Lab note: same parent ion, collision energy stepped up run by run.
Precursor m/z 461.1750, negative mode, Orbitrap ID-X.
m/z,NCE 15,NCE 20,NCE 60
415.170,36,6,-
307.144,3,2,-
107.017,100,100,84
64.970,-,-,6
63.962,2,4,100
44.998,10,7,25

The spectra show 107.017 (C3H7O2S-) as the strongest signal at low energy, with 63.962 (O2S-) taking its place at high energy.
ADDUCT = [M+HCOO]-
FRAGMENTS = 415.170 C22H27N2O4S-, 107.017 C3H7O2S-, 63.962 O2S-
FORMULA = C22H28N2O4S
SMILES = CCCS(=O)(=O)N1CCCc2cc(NC(=O)Cc3ccc(OCC)cc3)ccc21
